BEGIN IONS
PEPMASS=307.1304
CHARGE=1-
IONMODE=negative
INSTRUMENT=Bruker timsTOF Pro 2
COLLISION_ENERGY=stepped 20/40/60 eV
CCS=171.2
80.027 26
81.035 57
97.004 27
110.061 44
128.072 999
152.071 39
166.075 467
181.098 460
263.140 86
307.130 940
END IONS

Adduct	[M-H]-
Neutral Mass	308.1372
Formula	C15H20N2O5
Name	1-{2-[N-methyl-1-(5-methylfuran-2-yl)formamido]acetyl}piperidine-3-carboxylic acid
Smiles	Cc1ccc(C(=O)N(C)CC(=O)N2CCCC(C(=O)O)C2)o1
